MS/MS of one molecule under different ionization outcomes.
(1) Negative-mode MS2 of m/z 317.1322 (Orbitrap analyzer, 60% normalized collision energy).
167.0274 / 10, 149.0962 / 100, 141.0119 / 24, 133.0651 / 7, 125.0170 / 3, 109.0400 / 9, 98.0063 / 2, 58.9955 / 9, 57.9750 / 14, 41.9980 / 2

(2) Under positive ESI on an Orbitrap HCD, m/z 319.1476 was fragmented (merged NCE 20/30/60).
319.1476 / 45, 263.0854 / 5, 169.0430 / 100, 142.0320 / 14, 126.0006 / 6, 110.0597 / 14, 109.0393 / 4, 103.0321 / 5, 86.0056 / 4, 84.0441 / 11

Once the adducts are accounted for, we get 318.1395 from 317.1322 as [M-H]-, 318.1403 from 319.1476 as [M+H]+.
Determine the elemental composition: C17H22N2O2S
Major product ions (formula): from the [M-H]- precursor, 167.0274 C7H7N2OS-; 149.0962 C10H13O-; 141.0119 C5H5N2OS-; 109.0400 C5H5N2O-; 58.9955 C2H3S-
Suggested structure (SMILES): Cc1cc(=O)nc(SCCOc2ccc(C(C)(C)C)cc2)[nH]1
